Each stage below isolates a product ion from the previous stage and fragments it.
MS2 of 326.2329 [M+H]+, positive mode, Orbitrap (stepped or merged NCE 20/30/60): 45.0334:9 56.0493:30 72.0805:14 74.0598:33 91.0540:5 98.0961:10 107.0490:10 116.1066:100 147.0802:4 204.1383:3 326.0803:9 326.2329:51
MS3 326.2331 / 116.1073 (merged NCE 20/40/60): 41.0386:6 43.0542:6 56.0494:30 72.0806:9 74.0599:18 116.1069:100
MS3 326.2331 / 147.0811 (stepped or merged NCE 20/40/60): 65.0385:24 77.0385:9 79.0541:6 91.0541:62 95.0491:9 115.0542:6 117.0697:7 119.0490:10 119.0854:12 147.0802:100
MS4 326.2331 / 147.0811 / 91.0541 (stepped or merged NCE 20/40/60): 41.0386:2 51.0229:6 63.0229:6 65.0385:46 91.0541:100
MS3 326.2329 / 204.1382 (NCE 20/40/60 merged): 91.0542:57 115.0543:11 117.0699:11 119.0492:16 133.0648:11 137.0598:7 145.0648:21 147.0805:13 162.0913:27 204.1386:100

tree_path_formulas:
C18H32NO4+, minus C12H18O3 gives C6H14NO+
C18H32NO4+, minus C8H21NO3 gives C10H11O+, minus C3H4O gives C7H7+
C18H32NO4+, minus C5H14O3 gives C13H18NO+
formula: C18H31NO4
class: Benzenoids > Benzene and substituted derivatives > Benzylethers
smiles: O(CC(O)CNC(C)C)c1ccc(COCCOC(C)C)cc1
name: Bisoprolol
